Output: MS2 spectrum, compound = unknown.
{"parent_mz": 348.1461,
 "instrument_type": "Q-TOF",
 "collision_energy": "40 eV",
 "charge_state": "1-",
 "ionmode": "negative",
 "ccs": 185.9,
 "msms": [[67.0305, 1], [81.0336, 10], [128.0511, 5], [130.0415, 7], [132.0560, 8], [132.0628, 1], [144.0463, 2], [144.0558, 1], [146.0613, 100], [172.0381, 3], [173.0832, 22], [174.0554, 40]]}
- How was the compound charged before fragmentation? [M-H]-
- Label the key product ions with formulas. 174.0554 C10H8NO2-, 173.0832 C9H9N4-, 146.0613 C9H8NO-, 128.0511 C9H6N-
- Formula: C19H19N5O2
- Compute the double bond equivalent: 13
- Substructure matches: alcohol, urea, benzene ring, pyridine, pyrazole
- Identity: 3-[(1S,2R)-2-hydroxy-2,3-dihydro-1H-inden-1-yl]-1-{1-[(pyridin-2-yl)methyl]-1H-pyrazol-5-yl}urea
- Connectivity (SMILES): O=C(Nc1ccnn1Cc1ccccn1)NC1c2ccccc2CC1O
